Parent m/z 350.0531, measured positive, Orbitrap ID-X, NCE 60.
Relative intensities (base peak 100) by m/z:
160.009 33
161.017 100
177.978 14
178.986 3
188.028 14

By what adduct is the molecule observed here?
[M+H]+
What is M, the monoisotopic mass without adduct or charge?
349.0456
Proposed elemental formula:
C17H11N5S2
Functional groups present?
thioether; benzene ring; thiazole
Deduced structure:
c1ccc(C2=Nn3c(nnc3-c3nc4ccccc4s3)SC2)cc1
